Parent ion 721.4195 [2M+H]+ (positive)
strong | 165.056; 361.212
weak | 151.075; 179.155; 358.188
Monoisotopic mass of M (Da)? 360.2049. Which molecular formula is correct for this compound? C20H28N2O4. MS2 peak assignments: 361.212 C20H29N2O4+; 179.155 C11H19N2+; 165.056 C9H9O3+. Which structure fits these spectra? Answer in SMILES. COc1ccc(C(=O)N2CCC(NC(=O)C(C)C3CC3)CC2)cc1OC. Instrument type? Bruker timsTOF Pro 2. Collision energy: 40 eV. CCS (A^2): 275.8.
